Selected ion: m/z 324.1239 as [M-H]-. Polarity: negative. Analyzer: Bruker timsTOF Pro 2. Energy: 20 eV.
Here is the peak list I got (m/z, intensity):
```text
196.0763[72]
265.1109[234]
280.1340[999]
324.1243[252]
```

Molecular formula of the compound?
C19H19NO4
Structure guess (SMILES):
COc1ccc(-c2ccc(CNC(=O)C3(C(=O)O)CC3)cc2)cc1
